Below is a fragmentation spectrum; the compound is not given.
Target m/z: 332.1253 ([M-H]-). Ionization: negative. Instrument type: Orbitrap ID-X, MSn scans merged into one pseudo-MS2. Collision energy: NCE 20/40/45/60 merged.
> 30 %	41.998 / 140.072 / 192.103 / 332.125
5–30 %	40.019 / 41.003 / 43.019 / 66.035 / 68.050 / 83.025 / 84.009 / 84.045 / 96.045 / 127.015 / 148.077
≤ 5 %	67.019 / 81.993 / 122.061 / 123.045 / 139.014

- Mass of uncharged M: 333.1325
- PRECURSOR_FORMULA: C16H18N3O5-
- Major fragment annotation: 192.103 C11H14NO2-; 140.072 C7H10NO2-; 127.015 C4H3N2O3-; 84.009 C3H2NO2-; 83.025 C3H3N2O-; 68.050 C4H6N-; 43.019 C2H3O-; 41.998 CNO-
- Assignment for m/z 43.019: C2H3O-
- Anyone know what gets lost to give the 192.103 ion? C5H4N2O3
- What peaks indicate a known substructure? 41.998 = cyanate
- Which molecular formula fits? C16H19N3O5
- Double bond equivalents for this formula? 9
- Which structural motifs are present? amide, piperidine, pyrrolidine
- Inferred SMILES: O=C(NC1C2CN(C(=O)c3coc(=O)[nH]3)CC21)C1CC2CCC1O2
